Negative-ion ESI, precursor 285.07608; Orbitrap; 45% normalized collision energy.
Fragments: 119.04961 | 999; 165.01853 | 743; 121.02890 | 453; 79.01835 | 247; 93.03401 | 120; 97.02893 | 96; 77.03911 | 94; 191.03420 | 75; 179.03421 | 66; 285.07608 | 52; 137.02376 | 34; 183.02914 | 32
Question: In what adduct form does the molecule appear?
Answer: [M-H]-
Question: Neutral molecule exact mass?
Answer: 286.0841
Question: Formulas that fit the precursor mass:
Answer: C14H16F2O2S (-1.9 ppm), C11H23ClO2S2 (+1.9 ppm), C16H14O5 (-2.7 ppm); 20 CHNOPSFCl formulas within 5 ppm
Question: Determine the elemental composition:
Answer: C16H14O5
Question: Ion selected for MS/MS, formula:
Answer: C16H13O5-
Question: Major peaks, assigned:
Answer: 165.01853 C8H5O4-, 121.02890 C7H5O2-, 119.04961 C8H7O-
Question: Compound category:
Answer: Flavonoids
Question: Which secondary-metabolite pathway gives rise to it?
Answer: Shikimates and Phenylpropanoids; Flavonoids
Question: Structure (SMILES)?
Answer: Cc1c(O)cc2c(c1O)C(=O)CC(c1ccc(O)cc1)O2
Question: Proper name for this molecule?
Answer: Poriol
Question: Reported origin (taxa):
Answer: Pinus morrisonicola
